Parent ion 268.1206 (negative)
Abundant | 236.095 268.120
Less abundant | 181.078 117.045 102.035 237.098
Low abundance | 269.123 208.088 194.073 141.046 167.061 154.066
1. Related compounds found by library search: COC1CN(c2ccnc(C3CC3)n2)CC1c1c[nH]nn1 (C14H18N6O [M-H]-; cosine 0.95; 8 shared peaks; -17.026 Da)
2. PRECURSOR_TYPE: [M-H]-
3. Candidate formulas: C14H15N5O (+0.8 ppm), C12H20N3O2P (-5.3 ppm), C13H19NO5 (+5.8 ppm), C8H17F2N5O3 (-7.7 ppm); 16 CHNOPSFCl formulas within 10 ppm
4. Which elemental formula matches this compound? C14H15N5O
5. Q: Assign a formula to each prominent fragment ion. 236.095 C13H10N5-; 194.073 C12H8N3-; 181.078 C12H9N2-; 117.045 C7H5N2-; 102.035 C7H4N-
6. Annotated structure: COC1CN(c2ccc(C#N)cc2)CC1c1c[nH]nn1
7. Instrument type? Bruker timsTOF Pro 2
8. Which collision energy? stepped 20/40/60 eV
